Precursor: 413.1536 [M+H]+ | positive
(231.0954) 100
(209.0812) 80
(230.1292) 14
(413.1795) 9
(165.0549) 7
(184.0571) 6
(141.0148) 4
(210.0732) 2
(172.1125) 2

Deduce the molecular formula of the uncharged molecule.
C22H24N2O4S
Which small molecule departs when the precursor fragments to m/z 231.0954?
C9H10O4
Compound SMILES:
c1(SCCOC(=O)c2cc(OC)cc(OC)c2)nc(C)c2cc(C)c(C)cc2n1
Molecule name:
2-[(4,6,7-trimethyl-2-quinazolinyl)sulfanyl]ethyl 3,5-dimethoxybenzoate
Instrument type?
Orbitrap ID-X
Collision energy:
NCE 30%
